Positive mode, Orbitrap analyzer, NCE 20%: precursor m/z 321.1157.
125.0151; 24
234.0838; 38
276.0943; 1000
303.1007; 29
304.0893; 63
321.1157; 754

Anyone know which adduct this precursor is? [M+H]+. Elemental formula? C15H14F2N4O2. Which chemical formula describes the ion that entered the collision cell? C15H15F2N4O2+. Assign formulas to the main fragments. 304.0893 C15H12F2N3O2+; 276.0943 C14H12F2N3O+; 234.0838 C12H10F2N3+. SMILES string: c1ccc(F)c(-c2ccc(N3CCOC(C(N)=O)C3)nn2)c1F.
